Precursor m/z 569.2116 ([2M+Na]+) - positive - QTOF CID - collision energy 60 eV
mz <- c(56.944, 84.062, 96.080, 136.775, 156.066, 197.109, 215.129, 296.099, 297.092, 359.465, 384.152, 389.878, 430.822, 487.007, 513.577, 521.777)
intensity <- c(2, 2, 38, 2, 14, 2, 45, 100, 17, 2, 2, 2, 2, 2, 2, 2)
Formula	C14H15N3O3
Precursor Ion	C28H30N6NaO6+
Fragments	156.066 C7H10NO3+; 96.080 C6H10N+
Groups	carboxylic acid, amide, benzene ring, pyrrolidine, pyrazole
Smiles	C1CC(C(=O)O)CN1C(=O)Cn1ncc2ccccc21
